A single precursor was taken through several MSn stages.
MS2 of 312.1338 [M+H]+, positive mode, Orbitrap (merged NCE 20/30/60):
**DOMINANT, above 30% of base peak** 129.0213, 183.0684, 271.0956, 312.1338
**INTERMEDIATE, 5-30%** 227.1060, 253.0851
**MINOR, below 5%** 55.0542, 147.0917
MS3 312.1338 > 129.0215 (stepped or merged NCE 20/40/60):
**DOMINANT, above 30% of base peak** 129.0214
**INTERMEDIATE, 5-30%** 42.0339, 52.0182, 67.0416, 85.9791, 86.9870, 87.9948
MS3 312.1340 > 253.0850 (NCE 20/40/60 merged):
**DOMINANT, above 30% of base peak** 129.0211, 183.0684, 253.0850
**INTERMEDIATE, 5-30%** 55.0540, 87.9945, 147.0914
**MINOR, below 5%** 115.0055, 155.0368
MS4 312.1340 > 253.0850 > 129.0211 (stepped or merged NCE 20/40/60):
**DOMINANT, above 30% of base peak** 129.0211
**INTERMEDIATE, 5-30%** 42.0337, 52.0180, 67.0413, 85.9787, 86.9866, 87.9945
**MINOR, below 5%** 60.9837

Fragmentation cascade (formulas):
C12H19ClN7O+ -(CH5N3)-> C11H14ClN4O+
{"formula": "C12H18ClN7O", "name": "n,n-hexamethyleneamiloride", "smiles": "NC(N)=NC(=O)c1nc(Cl)c(N2CCCCCC2)nc1N"}
